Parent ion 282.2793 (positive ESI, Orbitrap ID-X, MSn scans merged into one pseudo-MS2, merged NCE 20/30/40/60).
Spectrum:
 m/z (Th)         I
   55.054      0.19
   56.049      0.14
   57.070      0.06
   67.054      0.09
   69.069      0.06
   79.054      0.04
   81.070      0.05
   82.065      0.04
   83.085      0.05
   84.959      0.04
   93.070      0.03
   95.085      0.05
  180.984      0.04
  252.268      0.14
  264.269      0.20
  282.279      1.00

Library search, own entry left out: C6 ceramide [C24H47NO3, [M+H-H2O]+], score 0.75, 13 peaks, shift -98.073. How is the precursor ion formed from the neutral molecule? [M+H-H2O]+. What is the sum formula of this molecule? C18H37NO2. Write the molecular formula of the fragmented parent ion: C18H36NO+. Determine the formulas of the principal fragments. 264.269 C18H34N+; 252.268 C17H34N+; 55.054 C4H7+. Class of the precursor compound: Amines. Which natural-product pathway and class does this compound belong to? Fatty acids; Sphingolipids; Sphingoid bases. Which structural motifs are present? alcohol, primary amine, long alkyl chain. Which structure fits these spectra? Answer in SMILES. CCCCCCCCCCCCCC=CC(O)C(N)CO. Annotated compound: sphingosine. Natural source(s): Homo sapiens.
